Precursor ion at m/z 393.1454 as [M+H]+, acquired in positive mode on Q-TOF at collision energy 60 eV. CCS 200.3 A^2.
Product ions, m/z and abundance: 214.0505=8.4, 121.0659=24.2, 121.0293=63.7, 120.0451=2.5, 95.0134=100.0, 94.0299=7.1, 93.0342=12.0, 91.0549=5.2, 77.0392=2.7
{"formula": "C22H20N2O5", "groups": "ester; amide; methoxy; benzene ring; furan", "smiles": "c1(C(=O)NC(CC(=O)OC)c2ccccc2)ccc(NC(=O)c2ccco2)cc1", "name": "methyl 3-{[4-(furan-2-amido)phenyl]formamido}-3-phenylpropanoate"}
